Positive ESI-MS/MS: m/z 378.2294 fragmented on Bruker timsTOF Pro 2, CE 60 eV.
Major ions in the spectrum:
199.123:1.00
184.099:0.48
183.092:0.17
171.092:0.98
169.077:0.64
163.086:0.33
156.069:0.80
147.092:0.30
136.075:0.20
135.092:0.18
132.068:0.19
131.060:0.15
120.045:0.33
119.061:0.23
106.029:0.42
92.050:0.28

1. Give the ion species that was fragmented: [M+H]+
2. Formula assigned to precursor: C22H28N5O+
3. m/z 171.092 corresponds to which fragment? C11H11N2+
4. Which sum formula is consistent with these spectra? C22H27N5O
5. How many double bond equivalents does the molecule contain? 12
6. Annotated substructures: amide, tertiary amine, benzene ring, pyridine, pyrrolidine, imidazole
7. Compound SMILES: CCn1c(C2CCCN2C(=O)c2ccc(CN(C)C)nc2)nc2ccccc21
